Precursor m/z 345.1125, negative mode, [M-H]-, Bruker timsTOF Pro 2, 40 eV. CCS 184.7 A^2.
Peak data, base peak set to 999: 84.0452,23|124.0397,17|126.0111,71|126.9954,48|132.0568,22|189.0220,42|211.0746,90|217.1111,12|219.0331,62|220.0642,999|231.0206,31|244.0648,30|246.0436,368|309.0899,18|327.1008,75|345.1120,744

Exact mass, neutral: 346.1197. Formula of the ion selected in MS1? C17H18ClN4O2-. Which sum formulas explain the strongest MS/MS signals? 327.1008 C17H16ClN4O-, 246.0436 C12H9ClN3O-, 220.0642 C11H11ClN3-, 219.0331 C11H8ClN2O-, 189.0220 C10H6ClN2-. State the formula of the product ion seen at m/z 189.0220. C10H6ClN2-. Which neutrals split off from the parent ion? H2O (water) to 327.1008. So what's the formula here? C17H19ClN4O2. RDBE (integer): 10. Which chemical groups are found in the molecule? amide; lactam; benzene ring; pyrazole; aryl chloride. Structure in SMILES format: Cc1nn(-c2ccc(Cl)cc2)c(NC(=O)CN2CCCC2=O)c1C. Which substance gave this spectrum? N-[1-(4-chlorophenyl)-3,4-dimethyl-1H-pyrazol-5-yl]-2-(2-oxopyrrolidin-1-yl)acetamide.
